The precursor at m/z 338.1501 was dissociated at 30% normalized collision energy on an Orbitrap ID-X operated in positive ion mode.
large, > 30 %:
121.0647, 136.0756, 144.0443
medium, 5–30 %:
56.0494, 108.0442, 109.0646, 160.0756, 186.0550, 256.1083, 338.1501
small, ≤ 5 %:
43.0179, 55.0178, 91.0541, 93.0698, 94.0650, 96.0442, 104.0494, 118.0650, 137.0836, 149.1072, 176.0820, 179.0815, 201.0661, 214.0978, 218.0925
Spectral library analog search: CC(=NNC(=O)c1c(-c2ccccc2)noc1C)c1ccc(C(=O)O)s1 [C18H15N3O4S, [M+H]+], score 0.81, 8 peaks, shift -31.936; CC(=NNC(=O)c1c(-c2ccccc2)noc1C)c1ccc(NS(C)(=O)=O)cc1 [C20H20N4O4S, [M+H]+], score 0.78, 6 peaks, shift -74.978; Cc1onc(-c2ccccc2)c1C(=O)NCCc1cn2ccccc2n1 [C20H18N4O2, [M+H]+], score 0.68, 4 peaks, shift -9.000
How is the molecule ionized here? [M+H]+
What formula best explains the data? C19H19N3O3
Structural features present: amide, benzene ring, furan
Deduced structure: CCC(=NNC(=O)c1c(-c2ccccc2)noc1C)c1ccc(C)o1
